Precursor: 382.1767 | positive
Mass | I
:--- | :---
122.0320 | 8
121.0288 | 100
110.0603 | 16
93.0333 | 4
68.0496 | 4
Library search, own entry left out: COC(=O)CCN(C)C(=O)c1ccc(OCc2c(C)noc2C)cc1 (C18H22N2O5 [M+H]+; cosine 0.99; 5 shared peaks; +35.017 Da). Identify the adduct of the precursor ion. [M+H]+. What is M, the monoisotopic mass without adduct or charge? 381.1689. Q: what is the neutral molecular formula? C21H23N3O4. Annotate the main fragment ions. 121.0288 C7H5O2+; 110.0603 C6H8NO+; 93.0333 C6H5O+; 68.0496 C4H6N+. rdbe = 12. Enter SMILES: Cc1cc(C2CCCN2C(=O)c2ccc(OCc3c(C)noc3C)cc2)no1. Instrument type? Bruker timsTOF Pro 2. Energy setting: 40 eV. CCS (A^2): 198.9.
